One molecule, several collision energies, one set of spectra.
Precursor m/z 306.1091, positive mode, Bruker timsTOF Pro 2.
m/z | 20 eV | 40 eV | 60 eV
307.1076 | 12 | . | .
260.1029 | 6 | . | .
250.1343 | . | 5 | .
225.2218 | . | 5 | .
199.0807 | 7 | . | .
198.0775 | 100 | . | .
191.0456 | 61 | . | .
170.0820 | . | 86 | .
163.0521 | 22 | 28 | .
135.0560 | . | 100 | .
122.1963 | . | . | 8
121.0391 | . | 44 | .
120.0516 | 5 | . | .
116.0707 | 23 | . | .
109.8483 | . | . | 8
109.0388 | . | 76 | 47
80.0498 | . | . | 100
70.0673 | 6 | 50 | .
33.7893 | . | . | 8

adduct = [M+H]+
fragments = 191.0456 C9H7N2O3+, 170.0820 C8H12NO3+, 163.0521 C8H7N2O2+, 135.0560 C7H7N2O+, 121.0391 C6H5N2O+, 116.0707 C5H10NO2+, 109.0388 C5H5N2O+, 80.0498 C5H6N+
formula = C14H15N3O5
smiles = O=C(O)C1CCCN1C(=O)CCc1nc(-c2ccoc2)no1
